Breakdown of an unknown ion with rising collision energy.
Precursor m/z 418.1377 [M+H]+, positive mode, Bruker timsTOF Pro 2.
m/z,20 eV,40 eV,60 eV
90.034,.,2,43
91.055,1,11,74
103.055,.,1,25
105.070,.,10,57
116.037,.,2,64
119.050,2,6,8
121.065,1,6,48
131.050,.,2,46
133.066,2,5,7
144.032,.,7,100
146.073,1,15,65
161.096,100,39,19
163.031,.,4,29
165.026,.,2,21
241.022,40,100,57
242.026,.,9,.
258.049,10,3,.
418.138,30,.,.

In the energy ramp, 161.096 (C11H13O+) starts as the base peak and 144.032 (C8H4N2O+) ends as it.
- Elemental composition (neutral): C21H18F3N3O3
- Structure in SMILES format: COc1ccccc1C1(CNC(=O)c2cccc(-c3noc(C(F)(F)F)n3)c2)CC1
